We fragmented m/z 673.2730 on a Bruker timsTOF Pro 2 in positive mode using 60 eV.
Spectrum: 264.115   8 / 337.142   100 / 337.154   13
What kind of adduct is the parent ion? [2M+H]+. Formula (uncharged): C17H16N6O2.
